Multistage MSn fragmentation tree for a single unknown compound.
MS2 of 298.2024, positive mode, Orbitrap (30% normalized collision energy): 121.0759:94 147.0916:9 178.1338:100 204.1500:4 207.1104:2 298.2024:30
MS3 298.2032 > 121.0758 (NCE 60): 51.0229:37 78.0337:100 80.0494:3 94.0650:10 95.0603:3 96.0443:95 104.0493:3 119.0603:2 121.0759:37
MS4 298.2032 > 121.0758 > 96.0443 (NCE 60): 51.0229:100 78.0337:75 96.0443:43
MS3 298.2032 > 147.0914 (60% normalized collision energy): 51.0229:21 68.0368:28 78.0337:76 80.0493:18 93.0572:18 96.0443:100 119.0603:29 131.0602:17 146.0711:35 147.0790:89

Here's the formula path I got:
C17H24N5+ -(C10H15N3)-> C7H9N2+
C17H24N5+ -(C8H13N3)-> C9H11N2+
Question: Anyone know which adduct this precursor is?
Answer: [M+H]+
Question: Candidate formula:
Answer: C17H23N5
Question: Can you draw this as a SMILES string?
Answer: CCc1cc(CC)nc(N2CCN(c3ccccn3)CC2)n1
